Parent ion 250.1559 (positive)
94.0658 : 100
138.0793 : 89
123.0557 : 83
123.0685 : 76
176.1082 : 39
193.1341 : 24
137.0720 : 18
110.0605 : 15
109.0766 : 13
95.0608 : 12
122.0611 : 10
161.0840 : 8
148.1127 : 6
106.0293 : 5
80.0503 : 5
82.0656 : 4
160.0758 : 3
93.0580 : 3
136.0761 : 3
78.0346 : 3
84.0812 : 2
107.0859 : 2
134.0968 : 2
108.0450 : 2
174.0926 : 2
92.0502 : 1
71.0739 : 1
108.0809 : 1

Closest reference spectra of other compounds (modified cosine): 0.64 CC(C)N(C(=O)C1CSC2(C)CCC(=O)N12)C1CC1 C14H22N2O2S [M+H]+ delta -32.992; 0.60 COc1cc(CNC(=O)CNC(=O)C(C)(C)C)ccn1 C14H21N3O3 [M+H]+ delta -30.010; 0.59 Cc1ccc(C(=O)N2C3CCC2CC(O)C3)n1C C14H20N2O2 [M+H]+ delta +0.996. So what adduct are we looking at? [M+H]+. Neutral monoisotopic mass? 249.1477. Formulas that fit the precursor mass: C11H24NO3P (-3.0 ppm), C13H19N3O2 (+3.6 ppm), C12H24ClNO2 (-3.7 ppm), C10H23N3O2S (-9.9 ppm); 6 CHNOPSFCl formulas within 10 ppm. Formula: C13H19N3O2. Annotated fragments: 193.1341 C11H17N2O+; 176.1082 C11H14NO+; 138.0793 C7H10N2O+; 137.0720 C7H9N2O+; 123.0685 C7H9NO+; 123.0557 C6H7N2O+; 110.0605 C6H8NO+; 94.0658 C6H8N+. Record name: 4-{[(4,4-dimethyl-2-oxopyrrolidin-3-yl)amino]methyl}-1-methyl-1,2-dihydropyridin-2-one. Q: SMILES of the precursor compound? Cn1ccc(CNC2C(=O)NCC2(C)C)cc1=O. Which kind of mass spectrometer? Bruker timsTOF Pro 2. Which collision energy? 40 eV.
